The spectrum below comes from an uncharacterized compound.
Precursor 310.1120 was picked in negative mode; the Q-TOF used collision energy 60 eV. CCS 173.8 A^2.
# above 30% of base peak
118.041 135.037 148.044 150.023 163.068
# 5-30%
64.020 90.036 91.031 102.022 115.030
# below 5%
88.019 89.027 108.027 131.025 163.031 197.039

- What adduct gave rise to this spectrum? [M-H]-
- Precursor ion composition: C16H13FN5O-
- Give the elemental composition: C16H14FN5O
- Ring/double-bond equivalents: 12
- Give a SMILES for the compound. O=C(Nc1ccc(F)cc1NC1CC1)c1cnn2ncccc12
